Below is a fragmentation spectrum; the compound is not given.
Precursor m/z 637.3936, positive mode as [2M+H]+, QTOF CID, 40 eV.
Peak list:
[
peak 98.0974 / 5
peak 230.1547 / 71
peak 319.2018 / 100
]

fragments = 319.2018 C18H27N2O3+, 230.1547 C15H20NO+, 98.0974 C6H12N+
formula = C18H26N2O3
rdbe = 7
smiles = Cc1ccc(CC(=O)N2CCCC(N(C)CC(=O)O)CC2)cc1
name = 2-[methyl({1-[2-(4-methylphenyl)acetyl]azepan-4-yl})amino]acetic acid
